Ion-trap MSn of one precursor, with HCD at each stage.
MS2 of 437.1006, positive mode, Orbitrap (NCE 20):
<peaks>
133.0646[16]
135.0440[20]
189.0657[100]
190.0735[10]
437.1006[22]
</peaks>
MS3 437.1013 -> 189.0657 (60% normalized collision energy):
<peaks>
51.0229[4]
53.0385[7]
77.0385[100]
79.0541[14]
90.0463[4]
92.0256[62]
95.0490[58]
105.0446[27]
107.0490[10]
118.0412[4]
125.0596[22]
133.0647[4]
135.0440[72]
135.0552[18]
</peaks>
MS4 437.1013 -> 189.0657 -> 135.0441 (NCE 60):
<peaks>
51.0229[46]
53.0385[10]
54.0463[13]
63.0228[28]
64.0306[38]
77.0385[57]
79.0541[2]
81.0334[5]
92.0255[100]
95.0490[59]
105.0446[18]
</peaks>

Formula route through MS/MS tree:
C22H18ClN4O4+ -(C12H9ClN2O2)-> C10H9N2O2+ -(C2H2N2)-> C8H7O2+
Give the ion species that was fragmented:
[M+H]+
Provide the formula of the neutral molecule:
C22H17ClN4O4
What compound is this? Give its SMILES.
COc1ccc(-c2nnc(COc3ccc(NC(=O)c4cccnc4Cl)cc3)o2)cc1
Chemical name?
2-CHLORO-N-(4-{[5-(4-METHOXYPHENYL)-1,3,4-OXADIAZOL-2-YL]METHOXY}PHENYL)PYRIDINE-3-CARBOXAMIDE
